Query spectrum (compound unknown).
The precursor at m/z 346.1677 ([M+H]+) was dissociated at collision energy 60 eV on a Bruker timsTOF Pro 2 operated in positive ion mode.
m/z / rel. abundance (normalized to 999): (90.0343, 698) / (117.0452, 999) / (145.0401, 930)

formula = C20H19N5O
smiles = N#Cc1ccccc1N1CCCN(C(=O)c2cccc3cn[nH]c23)CC1
